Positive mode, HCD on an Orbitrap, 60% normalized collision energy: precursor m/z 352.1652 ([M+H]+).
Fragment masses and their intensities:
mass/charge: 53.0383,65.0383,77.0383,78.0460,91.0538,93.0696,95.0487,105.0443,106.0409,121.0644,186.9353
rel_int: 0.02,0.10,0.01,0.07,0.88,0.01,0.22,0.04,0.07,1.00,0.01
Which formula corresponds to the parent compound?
C20H21N3O3
Tentative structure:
COc1cccc(CN(C)C(=O)c2cc(C3CC3)nc3onc(C)c23)c1
